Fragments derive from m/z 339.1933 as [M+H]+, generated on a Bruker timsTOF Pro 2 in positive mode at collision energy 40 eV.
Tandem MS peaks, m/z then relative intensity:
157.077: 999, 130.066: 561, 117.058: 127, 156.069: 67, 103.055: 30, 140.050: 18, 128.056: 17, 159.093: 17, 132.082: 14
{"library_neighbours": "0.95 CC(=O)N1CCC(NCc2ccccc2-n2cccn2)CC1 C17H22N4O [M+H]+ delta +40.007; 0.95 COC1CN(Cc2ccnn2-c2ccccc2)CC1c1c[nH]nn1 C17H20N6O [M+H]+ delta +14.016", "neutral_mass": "338.1855", "candidate_formulas": "C15H31FN2OS2 (-0.5 ppm), C18H22N6O (+1.5 ppm), C10H26N8O3S (+3.4 ppm), C16H32FO2PS (+4.6 ppm), C11H27N6O4P (+8.5 ppm); 36 CHNOPSFCl formulas within 10 ppm", "formula": "C18H22N6O", "smiles": "COC1CN(Cc2ccnn2-c2ccccc2)CC1c1cn(C)nn1"}
